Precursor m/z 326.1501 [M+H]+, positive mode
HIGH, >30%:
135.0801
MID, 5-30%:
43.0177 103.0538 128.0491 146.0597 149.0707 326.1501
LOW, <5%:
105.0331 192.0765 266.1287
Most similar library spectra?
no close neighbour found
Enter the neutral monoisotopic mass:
325.1426
What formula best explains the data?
C18H19N3O3
What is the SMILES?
c1cccc(C(C)(OC)c2nc(-c3ccc(C)n(C)c3=O)no2)c1
Instrument:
Orbitrap ID-X
Collision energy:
merged NCE 15/20/30/60
